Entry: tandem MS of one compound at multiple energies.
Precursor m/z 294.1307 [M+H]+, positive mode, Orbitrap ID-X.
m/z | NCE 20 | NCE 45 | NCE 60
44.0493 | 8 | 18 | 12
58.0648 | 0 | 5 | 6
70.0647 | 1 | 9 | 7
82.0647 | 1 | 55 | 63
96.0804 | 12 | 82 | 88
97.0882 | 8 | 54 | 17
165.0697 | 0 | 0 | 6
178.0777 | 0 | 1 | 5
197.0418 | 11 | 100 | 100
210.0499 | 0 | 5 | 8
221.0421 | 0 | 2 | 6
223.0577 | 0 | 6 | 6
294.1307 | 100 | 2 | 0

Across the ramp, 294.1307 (C19H20NS+) is the base peak at the low end and 197.0418 (C13H9S+) at the high end.
Key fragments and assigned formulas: 197.0418 C13H9S+, 97.0882 C6H11N+, 96.0804 C6H10N+, 82.0647 C5H8N+, 44.0493 C2H6N+
State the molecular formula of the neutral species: C19H19NS
Tentative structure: CN1CCC(=C2c3ccccc3Sc3ccccc32)CC1
So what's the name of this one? pimethixene
